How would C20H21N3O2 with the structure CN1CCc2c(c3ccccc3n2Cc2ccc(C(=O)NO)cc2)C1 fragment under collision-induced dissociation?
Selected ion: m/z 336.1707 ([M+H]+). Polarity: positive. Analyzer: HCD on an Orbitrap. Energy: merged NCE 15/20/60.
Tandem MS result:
44.0493 / 248;
90.0462 / 48;
104.0493 / 31;
118.0412 / 694;
132.0443 / 154;
144.0808 / 199;
150.0550 / 213;
293.1285 / 1000;
336.1702 / 51
